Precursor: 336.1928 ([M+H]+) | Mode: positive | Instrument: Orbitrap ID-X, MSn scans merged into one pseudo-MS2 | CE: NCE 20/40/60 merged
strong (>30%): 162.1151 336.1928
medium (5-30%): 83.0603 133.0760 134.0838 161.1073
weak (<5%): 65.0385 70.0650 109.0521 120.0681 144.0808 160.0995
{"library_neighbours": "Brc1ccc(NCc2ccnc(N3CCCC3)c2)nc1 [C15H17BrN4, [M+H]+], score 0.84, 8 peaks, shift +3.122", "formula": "C18H21N7", "diagnostic_ions": "70.0650 = pyrrolinium (proline/pyrrolidine immonium)", "smiles": "Cc1nccn1-c1cc(NCc2ccnc(N3CCCC3)c2)ncn1"}
